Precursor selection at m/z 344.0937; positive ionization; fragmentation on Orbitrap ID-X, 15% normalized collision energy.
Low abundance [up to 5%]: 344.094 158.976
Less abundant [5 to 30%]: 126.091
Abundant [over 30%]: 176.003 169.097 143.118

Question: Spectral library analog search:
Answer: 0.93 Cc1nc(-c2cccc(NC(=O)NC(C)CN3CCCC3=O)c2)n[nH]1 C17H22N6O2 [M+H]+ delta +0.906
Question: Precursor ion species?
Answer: [M+H]+
Question: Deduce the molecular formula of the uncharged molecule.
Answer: C15H19Cl2N3O2
Question: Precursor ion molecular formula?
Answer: C15H20Cl2N3O2+
Question: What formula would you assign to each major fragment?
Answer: 176.003 C7H8Cl2N+; 169.097 C8H13N2O2+; 158.976 C7H5Cl2+; 143.118 C7H15N2O+; 126.091 C7H12NO+
Question: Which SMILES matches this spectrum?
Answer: CC(CN1CCCC1=O)NC(=O)NCc1cccc(Cl)c1Cl
